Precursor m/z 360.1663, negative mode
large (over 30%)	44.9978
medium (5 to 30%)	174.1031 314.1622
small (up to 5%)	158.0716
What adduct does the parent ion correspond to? [M+HCOO]-. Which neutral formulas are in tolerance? C9H26FN7S2 (+1.9 ppm), C13H25ClF3N3 (-2.6 ppm), C16H29NOS2 (-3.0 ppm), C12H26FNO7 (-3.9 ppm), C16H21N5O2 (-4.5 ppm); 13 CHNOPSFCl formulas within 5 ppm. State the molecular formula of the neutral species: C16H21N5O2. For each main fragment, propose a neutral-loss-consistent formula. 314.1622 C16H20N5O2-, 174.1031 C10H12N3-. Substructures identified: amide, pyrrolidine, imidazole. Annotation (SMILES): CC(C)(C)c1cn2nc(C(=O)N3CCCC3C(N)=O)ccc2n1. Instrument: Orbitrap ID-X. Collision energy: merged NCE 15/20/60.
